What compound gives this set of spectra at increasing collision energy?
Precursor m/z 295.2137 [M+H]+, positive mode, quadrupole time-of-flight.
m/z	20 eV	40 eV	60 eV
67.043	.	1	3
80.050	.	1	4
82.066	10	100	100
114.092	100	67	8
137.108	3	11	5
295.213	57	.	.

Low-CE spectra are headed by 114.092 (C6H12NO+); high-CE spectra are headed by 82.066 (C5H8N+).
FRAGMENTS: 137.108 C8H13N2+, 114.092 C6H12NO+, 82.066 C5H8N+
FORMULA: C15H26N4O2
SMILES: COC1CC(C(=O)NCCc2c(C)nn(C)c2C)N(C)C1
